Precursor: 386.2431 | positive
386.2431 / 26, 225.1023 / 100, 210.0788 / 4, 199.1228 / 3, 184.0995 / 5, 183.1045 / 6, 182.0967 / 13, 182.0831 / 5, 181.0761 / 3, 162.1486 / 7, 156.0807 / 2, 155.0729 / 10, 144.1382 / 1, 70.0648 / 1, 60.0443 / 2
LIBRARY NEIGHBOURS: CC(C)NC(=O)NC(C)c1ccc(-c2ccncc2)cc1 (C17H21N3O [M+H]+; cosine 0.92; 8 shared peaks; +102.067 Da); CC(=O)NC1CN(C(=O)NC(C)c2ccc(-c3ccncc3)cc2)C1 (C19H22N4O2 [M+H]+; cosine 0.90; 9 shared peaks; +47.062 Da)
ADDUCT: [M+H]+
FORMULA: C22H31N3O3
FRAGMENTS: 225.1023 C14H13N2O+; 210.0788 C13H10N2O+; 184.0995 C12H12N2+; 183.1045 C13H13N+; 182.0967 C13H12N+; 182.0831 C12H10N2+; 162.1486 C8H20NO2+; 155.0729 C11H9N+
NAME: 3-(1,4-dihydroxy-5,5-dimethylhexan-2-yl)-1-{1-[4-(pyridin-4-yl)phenyl]ethyl}urea
SMILES: CC(NC(=O)NC(CO)CC(O)C(C)(C)C)c1ccc(-c2ccncc2)cc1
INSTRUMENT: Orbitrap ID-X
COLLISION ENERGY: merged NCE 20/45/60
